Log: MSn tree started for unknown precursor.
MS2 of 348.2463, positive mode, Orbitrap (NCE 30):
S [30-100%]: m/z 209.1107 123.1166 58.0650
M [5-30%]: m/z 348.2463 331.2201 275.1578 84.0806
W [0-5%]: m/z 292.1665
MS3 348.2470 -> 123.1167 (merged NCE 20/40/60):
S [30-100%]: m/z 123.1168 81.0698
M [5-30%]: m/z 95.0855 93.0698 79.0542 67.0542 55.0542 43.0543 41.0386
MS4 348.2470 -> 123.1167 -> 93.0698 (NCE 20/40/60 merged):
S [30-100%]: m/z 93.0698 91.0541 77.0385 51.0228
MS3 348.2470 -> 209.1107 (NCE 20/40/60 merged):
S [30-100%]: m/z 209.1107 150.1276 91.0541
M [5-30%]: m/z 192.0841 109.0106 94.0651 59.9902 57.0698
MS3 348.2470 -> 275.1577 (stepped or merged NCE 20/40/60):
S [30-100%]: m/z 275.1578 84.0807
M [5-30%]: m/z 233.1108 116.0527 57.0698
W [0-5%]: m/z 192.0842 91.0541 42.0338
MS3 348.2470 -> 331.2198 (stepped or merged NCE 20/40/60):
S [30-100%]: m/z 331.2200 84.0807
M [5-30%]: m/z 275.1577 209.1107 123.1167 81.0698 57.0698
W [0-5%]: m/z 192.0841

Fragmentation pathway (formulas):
C20H34N3S+ -(C11H19N3S)-> C9H15+ -(C2H6)-> C7H9+
C20H34N3S+ -(C9H17N)-> C11H17N2S+
C20H34N3S+ -(C4H11N)-> C16H23N2S+
C20H34N3S+ -(H3N)-> C20H31N2S+
In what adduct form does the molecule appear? [M+H]+. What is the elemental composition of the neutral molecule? C20H33N3S. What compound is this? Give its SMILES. CCCCc1ccc(NC(=S)NC2CC(C)(C)NC(C)(C)C2)cc1.
